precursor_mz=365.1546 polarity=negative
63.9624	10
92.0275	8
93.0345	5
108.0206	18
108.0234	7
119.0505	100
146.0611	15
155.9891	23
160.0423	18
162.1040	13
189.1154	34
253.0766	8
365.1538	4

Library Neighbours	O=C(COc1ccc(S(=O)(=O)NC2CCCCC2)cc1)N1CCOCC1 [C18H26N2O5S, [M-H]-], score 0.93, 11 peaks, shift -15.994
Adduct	[M-H]-
Neutral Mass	366.1613
Formula	C18H26N2O4S
Precursor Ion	C18H25N2O4S-
Smiles	C1CCC(NS(=O)(=O)c2ccc(OCC(=O)N3CCCC3)cc2)CC1
Name	N-cyclohexyl-4-[2-oxo-2-(pyrrolidin-1-yl)ethoxy]benzene-1-sulfonamide
Instrument	Bruker timsTOF Pro 2
Collision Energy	40 eV
Ccs	193.6
